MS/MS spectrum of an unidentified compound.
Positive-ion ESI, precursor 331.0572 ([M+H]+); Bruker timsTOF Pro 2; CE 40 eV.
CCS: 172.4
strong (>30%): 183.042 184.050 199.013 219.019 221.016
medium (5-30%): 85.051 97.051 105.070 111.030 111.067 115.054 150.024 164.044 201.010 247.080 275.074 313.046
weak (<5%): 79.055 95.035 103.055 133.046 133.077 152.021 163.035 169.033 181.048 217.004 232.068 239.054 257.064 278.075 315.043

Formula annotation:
C13H10ClF3N4O
Suggested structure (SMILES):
O=C(Nc1nnc[nH]1)C1(c2cc(C(F)(F)F)ccc2Cl)CC1
